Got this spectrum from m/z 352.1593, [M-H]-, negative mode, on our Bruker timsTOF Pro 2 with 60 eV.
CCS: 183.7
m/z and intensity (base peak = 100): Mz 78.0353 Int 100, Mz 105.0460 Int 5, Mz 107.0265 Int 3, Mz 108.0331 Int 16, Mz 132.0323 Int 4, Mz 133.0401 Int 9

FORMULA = C16H21F2N5O2
GROUPS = urea, pyridine, pyrazole
SMILES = Cc1nn(C)c(C)c1CCNC(=O)Nc1cccnc1OCC(F)F
